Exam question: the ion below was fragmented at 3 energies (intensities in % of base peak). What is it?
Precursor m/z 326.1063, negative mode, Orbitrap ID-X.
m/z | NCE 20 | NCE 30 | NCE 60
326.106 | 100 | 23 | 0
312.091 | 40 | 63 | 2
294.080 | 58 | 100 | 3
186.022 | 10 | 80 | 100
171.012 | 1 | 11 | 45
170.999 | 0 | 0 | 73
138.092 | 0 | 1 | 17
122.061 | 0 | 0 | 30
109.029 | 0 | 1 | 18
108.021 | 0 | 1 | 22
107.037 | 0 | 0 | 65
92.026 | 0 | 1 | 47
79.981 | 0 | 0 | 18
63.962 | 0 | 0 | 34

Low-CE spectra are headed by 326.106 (C15H20NO5S-); high-CE spectra are headed by 186.022 (C7H8NO3S-).
adduct	[M-H]-
fragments	312.091 C14H18NO5S-; 294.080 C14H16NO4S-; 186.022 C7H8NO3S-; 171.012 C7H7O3S-; 170.999 C6H5NO3S-; 138.092 C8H12NO-; 122.061 C7H8NO-; 109.029 C6H5O2-
formula	C15H21NO5S
smiles	c1(OC)cccc(S(=O)(=O)N2CCC(CCC(=O)O)CC2)c1
